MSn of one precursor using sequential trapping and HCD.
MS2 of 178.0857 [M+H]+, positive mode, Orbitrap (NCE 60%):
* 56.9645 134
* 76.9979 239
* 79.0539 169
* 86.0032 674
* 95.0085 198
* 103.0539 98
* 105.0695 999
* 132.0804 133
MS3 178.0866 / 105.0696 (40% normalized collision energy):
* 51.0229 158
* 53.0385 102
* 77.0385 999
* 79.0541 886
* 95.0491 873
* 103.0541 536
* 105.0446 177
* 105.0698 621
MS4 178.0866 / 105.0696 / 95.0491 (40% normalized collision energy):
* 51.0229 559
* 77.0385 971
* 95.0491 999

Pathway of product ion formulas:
C10H12NO2+, minus C2H3NO2 gives C8H9+
Top-ranked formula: C10H11NO2
Tentative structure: c12ccccc1CN(CC(=O)O)C2
